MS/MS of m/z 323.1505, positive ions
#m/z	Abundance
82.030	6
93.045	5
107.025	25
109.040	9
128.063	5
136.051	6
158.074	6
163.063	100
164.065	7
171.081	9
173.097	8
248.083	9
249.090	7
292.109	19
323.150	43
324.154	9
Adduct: [M+H]+
Formula: C18H18N4O2
Precursor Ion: C18H19N4O2+
Fragments: 292.109 C17H14N3O2+; 248.083 C15H10N3O+; 173.097 C12H13O+; 171.081 C12H11O+; 163.063 C7H7N4O+
Groups: methoxy; benzene ring; pyrimidine
Smiles: N1(c2ncnc3onc(C)c23)CC=C(c2cccc(OC)c2)CC1
Instrument: Bruker timsTOF Pro 2
Collision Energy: 20/40/60 eV combined
Ccs: 182.4
